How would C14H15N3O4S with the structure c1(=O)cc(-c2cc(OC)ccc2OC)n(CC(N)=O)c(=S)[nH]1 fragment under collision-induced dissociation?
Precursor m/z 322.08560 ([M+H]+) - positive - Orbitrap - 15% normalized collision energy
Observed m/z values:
277.06457:6[C13H13N2O3S+] 305.05948:100[C14H13N2O4S+]
